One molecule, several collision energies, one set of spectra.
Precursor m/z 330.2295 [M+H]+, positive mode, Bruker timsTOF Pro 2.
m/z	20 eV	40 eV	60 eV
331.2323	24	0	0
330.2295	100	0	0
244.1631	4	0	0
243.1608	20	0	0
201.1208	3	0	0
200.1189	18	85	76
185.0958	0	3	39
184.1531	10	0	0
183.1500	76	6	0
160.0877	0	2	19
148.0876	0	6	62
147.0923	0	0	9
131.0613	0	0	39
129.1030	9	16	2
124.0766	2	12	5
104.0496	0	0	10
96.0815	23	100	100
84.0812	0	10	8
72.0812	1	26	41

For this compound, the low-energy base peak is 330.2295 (C18H28N5O+) and the high-energy base peak is 96.0815 (C6H10N+).
1. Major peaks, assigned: 243.1608 C14H19N4+; 200.1189 C12H14N3+; 183.1500 C10H19N2O+; 160.0877 C9H10N3+; 148.0876 C8H10N3+; 131.0613 C8H7N2+; 129.1030 C6H13N2O+; 124.0766 C7H10NO+
2. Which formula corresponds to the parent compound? C18H27N5O
3. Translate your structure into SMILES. CCCNC(=O)CN1CCC(Nc2nc(C)cc(C)c2C#N)CC1
